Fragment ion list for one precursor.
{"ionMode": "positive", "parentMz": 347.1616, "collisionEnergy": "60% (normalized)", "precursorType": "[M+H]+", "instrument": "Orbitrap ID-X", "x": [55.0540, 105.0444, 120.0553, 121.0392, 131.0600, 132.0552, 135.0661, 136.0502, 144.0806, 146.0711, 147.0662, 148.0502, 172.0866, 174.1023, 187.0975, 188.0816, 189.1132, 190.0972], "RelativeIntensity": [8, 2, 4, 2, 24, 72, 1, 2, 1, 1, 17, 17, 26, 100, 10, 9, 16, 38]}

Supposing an [M+H]+ ion, M works out to 347.1616 - 1.0073 = 346.1543 Da.
For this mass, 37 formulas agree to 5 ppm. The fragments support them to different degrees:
C19H18N6O +0.3 ppm, 100%
C16H19FN6O2 -3.0 ppm, 100%
C17H23N4O2P -4.4 ppm, 100%
Tied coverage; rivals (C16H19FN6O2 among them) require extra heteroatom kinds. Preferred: C19H18N6O, +0.3 ppm, RDBE 14.
Fragments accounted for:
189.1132 C10H13N4+, loss of C9H6N2O
187.0975 C10H11N4+, loss of C9H8N2O
148.0502 C7H6N3O+, loss of C12H13N3
147.0662 C7H7N4+, loss of C12H12N2O
132.0552 C7H6N3+, loss of C12H13N3O
131.0600 C8H7N2+, loss of C11H12N4O
55.0540 C4H7+, loss of C15H12N6O
Explained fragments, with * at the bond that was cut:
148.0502 *c1cc(-c2noc(*)n2)ccn1
131.0600 *Cc1c[nH]c2ncccc12
55.0540 *CCCC*
Output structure c1cnc2[nH]cc(Cc3nc(-c4ccnc(N5CCCC5)c4)no3)c2c1, formula C19H18N6O.
